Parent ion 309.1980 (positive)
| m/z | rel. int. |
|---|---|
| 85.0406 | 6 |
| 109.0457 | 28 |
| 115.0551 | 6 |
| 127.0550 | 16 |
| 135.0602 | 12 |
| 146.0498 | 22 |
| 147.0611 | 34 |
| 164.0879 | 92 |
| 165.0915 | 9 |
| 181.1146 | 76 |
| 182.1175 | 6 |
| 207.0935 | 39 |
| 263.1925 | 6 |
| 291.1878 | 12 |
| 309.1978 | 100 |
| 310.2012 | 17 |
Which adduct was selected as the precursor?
[M+H]+
Give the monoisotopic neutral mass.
308.1900
What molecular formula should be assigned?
C17H25FN2O2
Which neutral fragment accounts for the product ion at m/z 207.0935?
C6H14O
Motif-indicating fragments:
109.0457 = fluorobenzyl
Q: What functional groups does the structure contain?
amide; alcohol; primary amine; benzene ring; pyrrolidine; aryl fluoride
Structure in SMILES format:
CCC(C)(C)C(O)C(=O)N1CC(N)C(c2ccccc2F)C1
Which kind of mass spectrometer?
Bruker timsTOF Pro 2
Collision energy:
stepped 20/40/60 eV
CCS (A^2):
172.4
